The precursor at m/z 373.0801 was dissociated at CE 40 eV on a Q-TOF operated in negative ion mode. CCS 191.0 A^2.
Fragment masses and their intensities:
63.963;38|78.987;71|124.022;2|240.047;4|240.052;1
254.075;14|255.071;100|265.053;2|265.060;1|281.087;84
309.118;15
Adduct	[M-H]-
Neutral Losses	O2S (sulfur dioxide) to 309.118
Formula	C17H18N4O2S2
Name	3-{[5,6-dimethyl-2-(pyridin-3-yl)thieno[2,3-d]pyrimidin-4-yl]amino}-1lambda6-thiolane-1,1-dione
Smiles	Cc1sc2nc(-c3cccnc3)nc(NC3CCS(=O)(=O)C3)c2c1C
